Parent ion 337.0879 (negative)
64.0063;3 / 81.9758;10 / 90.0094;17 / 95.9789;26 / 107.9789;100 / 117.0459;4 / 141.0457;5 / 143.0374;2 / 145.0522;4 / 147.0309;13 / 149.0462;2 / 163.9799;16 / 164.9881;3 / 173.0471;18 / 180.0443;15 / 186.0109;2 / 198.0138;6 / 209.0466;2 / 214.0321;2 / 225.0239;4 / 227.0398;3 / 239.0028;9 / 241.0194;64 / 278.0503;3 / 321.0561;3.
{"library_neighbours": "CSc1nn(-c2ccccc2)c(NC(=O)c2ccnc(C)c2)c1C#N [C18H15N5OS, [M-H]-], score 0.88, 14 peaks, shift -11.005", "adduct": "[M-H]-", "neutral_mass": "338.0950", "formula": "C16H14N6OS", "smiles": "CSc1nn(-c2ccccc2)c(NC(=O)c2ccnn2C)c1C#N", "instrument": "Bruker timsTOF Pro 2", "collision_energy": "60 eV", "ccs": "181.1"}
